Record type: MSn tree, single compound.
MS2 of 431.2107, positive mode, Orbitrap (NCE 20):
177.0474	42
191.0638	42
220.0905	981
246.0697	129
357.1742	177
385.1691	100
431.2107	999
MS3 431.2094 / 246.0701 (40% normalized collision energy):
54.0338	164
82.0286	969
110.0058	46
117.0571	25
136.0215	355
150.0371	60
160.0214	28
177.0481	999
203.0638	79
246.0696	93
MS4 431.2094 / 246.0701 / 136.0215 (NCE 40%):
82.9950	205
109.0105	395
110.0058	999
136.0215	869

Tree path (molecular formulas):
C22H31N4O3S+, minus C10H19NO2 gives C12H12N3OS+
adduct: [M+H]+
formula: C22H30N4O3S
smiles: CCOC(=O)C1CCC(CNC(=O)N2CCCn3nc(-c4cccs4)cc3C2)CC1
